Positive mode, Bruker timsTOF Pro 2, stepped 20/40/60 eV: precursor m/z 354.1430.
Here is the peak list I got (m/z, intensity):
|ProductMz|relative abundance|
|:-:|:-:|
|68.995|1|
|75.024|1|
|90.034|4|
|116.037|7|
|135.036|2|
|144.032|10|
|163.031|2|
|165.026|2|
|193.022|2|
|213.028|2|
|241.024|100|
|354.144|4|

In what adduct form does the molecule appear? [M+H]+
Formula: C17H18F3N3O2
Give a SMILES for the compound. CC(C)CN(C(=O)c1ccc(-c2noc(C(F)(F)F)n2)cc1)C1CC1
Compound: N-cyclopropyl-N-(2-methylpropyl)-4-[5-(trifluoromethyl)-1,2,4-oxadiazol-3-yl]benzamide
